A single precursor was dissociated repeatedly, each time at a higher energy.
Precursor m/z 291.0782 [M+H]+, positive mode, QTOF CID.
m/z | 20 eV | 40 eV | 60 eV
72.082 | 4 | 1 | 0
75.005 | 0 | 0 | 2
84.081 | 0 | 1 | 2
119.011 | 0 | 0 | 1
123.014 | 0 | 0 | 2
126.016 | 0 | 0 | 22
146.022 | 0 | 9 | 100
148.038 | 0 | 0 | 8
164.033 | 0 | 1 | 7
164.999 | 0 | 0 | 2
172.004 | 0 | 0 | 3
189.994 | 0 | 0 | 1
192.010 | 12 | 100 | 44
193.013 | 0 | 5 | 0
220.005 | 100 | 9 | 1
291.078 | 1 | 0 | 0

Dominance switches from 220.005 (C8H5F3NOS+) to 146.022 (C6H3F3N+) across the collision energy range.
Q: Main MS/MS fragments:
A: 220.005 C8H5F3NOS+, 192.010 C7H5F3NS+, 146.022 C6H3F3N+
Q: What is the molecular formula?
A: C12H13F3N2OS
Q: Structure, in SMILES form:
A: O=C(CSc1ccc(C(F)(F)F)cn1)N1CCCC1
